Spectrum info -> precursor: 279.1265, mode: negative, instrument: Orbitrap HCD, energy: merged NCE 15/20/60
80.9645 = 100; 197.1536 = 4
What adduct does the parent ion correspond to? [M-H]-. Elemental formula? C12H24O5S. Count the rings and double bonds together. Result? 1. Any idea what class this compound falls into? Organic oxygen compounds / Organooxygen compounds. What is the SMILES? C(CCCCCC)CCC(=O)CC(O)S(=O)(=O)O. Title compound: Houttuyfonate.
